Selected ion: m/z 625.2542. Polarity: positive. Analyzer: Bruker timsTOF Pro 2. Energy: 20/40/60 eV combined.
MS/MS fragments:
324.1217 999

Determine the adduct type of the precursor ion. [2M+Na]+. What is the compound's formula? C17H19NO4. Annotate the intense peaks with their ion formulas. 324.1217 C17H19NNaO4+.
